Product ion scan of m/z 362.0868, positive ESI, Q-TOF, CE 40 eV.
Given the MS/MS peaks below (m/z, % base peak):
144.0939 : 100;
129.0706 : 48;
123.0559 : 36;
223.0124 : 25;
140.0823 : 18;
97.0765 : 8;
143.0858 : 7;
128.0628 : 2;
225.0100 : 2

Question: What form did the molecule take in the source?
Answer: [M+H]+
Question: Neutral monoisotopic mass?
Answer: 361.0790
Question: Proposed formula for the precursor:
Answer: C17H21BrN3O+
Question: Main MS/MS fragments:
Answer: 144.0939 C11H12+; 129.0706 C10H9+; 123.0559 C6H7N2O+
Question: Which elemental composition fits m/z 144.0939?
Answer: C11H12+
Question: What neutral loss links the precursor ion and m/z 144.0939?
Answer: C6H9BrN3O
Question: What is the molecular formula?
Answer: C17H20BrN3O
Question: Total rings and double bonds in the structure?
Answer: 9
Question: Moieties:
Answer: amide; benzene ring; pyrazole; aryl bromide
Question: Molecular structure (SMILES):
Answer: Cc1c(C(=O)NC2CCCCc3cc(Br)ccc32)cnn1C
